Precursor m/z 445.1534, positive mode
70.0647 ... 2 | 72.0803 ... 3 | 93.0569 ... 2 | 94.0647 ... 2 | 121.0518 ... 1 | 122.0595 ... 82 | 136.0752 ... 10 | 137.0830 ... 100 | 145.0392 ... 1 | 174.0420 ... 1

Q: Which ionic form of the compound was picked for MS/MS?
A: [M+H]+
Q: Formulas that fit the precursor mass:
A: C21H24N4O5S (-1.4 ppm), C19H21ClF4N6 (+2.0 ppm), C10H25F4N8O3PS (+3.9 ppm); 126 CHNOPSFCl formulas within 5 ppm
Q: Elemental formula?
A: C21H24N4O5S
Q: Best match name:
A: N-(4-METHOXY-2-METHYLPHENYL)-2-METHYL-5-[4-(PYRROLIDINE-1-CARBONYL)-1H-PYRAZOL-5-YL]FURAN-3-SULFONAMIDE
Q: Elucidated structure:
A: S(=O)(=O)(Nc1ccc(OC)cc1C)c1cc(-c2[nH]ncc2C(=O)N2CCCC2)oc1C
Q: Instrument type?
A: Orbitrap ID-X
Q: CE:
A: 60% (normalized)
